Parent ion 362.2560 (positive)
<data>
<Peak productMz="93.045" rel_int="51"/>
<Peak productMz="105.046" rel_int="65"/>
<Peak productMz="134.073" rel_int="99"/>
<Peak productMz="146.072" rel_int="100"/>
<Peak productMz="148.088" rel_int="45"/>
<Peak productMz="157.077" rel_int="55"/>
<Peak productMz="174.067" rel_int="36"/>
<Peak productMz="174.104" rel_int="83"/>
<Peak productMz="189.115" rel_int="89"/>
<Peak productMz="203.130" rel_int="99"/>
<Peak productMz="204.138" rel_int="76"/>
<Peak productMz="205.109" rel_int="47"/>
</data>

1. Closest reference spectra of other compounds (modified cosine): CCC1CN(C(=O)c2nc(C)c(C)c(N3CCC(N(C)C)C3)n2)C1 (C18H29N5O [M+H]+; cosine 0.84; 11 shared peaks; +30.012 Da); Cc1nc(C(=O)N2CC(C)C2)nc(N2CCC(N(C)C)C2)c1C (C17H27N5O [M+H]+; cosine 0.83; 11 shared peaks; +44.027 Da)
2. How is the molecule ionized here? [M+H]+
3. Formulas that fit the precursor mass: C19H31N5O2 (+2.6 ppm), C14H29F2N9 (-7.4 ppm), C16H32F5N3 (-8.1 ppm); 13 CHNOPSFCl formulas within 10 ppm
4. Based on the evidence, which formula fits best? C19H31N5O2
5. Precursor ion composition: C19H32N5O2+
6. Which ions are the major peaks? 205.109 C10H13N4O+, 203.130 C11H15N4+, 189.115 C10H13N4+, 174.104 C10H12N3+, 157.077 C10H9N2+, 146.072 C8H8N3+, 134.073 C7H8N3+, 105.046 C6H5N2+
7. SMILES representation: COCC1(C)CN(C(=O)c2nc(C)c(C)c(N3CCC(N(C)C)C3)n2)C1
8. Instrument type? Bruker timsTOF Pro 2
9. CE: 60 eV
10. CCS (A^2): 192.3
